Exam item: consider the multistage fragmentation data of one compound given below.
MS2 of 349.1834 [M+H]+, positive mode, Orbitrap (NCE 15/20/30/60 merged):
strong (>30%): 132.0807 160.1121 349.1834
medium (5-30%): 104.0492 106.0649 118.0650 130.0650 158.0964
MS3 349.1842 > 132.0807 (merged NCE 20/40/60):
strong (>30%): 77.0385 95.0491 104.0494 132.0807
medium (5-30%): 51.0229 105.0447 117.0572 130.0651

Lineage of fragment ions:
C18H23F2N4O+ -(C9H13F2N3O)-> C9H10N+
From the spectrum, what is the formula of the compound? C18H22F2N4O. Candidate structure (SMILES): CN(C(=O)c1ccnn1CC(F)F)C1CCCN(c2ccccc2)C1.
